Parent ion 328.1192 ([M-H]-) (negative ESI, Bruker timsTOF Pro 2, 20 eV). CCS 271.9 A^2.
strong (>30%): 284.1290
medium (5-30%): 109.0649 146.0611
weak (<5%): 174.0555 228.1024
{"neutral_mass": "329.1263", "precursor_ion": "C18H18NO5-", "fragments": "284.1290 C17H18NO3-, 146.0611 C9H8NO-, 109.0649 C7H9O-", "neutral_losses": "CO2 (carbon dioxide) to 284.1290", "formula": "C18H19NO5", "rdbe": "10", "groups": "carboxylic acid; amide; benzene ring; furan", "smiles": "CCc1oc(C(=O)NC(C(=O)O)c2ccc3c(c2)CCO3)cc1C"}
